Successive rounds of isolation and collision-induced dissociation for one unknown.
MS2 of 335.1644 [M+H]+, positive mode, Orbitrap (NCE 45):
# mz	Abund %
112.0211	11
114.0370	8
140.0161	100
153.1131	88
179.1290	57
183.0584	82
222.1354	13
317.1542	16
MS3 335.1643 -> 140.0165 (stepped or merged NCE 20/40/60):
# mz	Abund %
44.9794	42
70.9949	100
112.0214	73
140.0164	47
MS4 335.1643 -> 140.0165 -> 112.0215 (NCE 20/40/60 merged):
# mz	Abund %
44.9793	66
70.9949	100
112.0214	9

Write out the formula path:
C15H23N6OS+ -(C9H17N5)-> C6H6NOS+ -(CO)-> C5H6NS+
Question: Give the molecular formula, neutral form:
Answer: C15H22N6OS
Question: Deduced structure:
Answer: CCNc1cc(NCCNC(=O)c2sc(C)nc2C)nc(C)n1
